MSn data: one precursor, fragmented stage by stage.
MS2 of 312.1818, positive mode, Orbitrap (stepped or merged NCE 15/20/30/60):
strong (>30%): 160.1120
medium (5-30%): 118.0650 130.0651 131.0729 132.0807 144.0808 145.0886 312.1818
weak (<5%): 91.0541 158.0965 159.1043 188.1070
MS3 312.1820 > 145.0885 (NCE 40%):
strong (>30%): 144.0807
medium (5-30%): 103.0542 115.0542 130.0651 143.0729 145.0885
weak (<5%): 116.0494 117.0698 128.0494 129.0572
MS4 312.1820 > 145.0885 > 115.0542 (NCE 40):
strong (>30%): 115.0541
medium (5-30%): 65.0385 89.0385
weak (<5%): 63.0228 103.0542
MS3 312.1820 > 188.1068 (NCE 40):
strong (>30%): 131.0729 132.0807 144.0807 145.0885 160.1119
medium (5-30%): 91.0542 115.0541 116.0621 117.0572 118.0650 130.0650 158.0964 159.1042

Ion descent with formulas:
C17H22N5O+ -(C7H11N4O)-> C10H11N+ -(CH4N)-> C9H7+
C17H22N5O+ -(C5H8N4)-> C12H14NO+
{"adduct": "[M+H]+", "formula": "C17H21N5O", "smiles": "CN(C)c1ccc(C2(C(=O)N3CC(n4cncn4)C3)CC2)cc1"}
